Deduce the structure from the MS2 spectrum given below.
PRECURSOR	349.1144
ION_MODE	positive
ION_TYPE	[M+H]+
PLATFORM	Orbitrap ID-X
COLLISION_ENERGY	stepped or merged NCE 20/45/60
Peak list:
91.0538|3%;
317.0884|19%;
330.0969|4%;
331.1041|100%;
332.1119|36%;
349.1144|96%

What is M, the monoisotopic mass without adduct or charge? 348.1074. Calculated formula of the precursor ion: C21H15F2N2O+. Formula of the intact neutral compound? C21H14F2N2O. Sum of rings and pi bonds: 15. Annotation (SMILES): Cc1ccccc1-c1c2nccc(-c3ccc(F)cc3F)c2cc[n+]1[O-]. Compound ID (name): p38 MAPK-IN-1.
